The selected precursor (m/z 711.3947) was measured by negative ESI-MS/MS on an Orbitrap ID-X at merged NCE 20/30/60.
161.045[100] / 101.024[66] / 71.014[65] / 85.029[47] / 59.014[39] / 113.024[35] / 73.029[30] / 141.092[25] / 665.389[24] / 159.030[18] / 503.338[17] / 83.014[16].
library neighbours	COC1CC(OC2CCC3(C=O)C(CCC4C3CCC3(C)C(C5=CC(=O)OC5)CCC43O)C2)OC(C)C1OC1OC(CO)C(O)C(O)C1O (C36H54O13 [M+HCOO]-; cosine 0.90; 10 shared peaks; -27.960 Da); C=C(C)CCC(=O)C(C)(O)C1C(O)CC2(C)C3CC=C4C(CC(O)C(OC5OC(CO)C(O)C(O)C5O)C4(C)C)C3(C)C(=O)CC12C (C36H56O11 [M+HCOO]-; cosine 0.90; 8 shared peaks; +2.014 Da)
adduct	[M+HCOO]-
formula	C36H58O11
diagnostic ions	113.024 = hexuronic-acid or hexose ring fragment; 59.014 = acetate or sugar cross-ring ion
smiles	CC(C)=CCC(O)C(C)(O)C1C(O)CC2(C)C3CC=C4C(CC(O)C(OC5OC(CO)C(O)C(O)C5O)C4(C)C)C3(C)C(=O)CC12C
